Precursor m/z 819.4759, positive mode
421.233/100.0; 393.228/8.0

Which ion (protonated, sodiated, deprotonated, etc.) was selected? [2M+Na]+
Assigned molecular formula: C21H30N6O2
Major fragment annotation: 421.233 C21H30N6NaO2+
Instrument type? Bruker timsTOF Pro 2
Collision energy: 60 eV
CCS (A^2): 289.6
